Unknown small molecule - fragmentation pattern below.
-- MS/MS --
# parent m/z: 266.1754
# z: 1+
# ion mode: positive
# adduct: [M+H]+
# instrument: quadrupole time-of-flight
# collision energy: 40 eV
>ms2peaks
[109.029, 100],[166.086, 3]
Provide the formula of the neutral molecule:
C15H23NO3
Which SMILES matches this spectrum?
Cc1ccoc1C(=O)N(CCCO)C1CCCCC1
